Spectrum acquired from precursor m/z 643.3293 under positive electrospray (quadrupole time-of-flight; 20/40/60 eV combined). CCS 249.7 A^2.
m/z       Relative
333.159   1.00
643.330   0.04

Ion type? [2M+Na]+. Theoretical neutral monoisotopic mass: 310.1693. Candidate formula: C16H23FN2O3. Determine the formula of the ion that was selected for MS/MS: C32H46F2N4NaO6+.
